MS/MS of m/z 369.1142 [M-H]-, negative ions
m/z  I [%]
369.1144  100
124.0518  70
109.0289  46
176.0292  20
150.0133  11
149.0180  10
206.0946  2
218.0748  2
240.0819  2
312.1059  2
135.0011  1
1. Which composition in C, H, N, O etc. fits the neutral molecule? C17H18N6O2S
2. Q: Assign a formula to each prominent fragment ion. 176.0292 C8H6N3S-, 150.0133 C6H4N3S-, 149.0180 C7H5N2S-, 124.0518 C5H6N3O-
3. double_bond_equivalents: 12
4. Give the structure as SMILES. COc1cc(NC(=O)C2CCCN(c3ncnc4sccc34)C2)ncn1
5. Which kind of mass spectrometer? Bruker timsTOF Pro 2
6. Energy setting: stepped 20/40/60 eV
7. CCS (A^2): 188.2
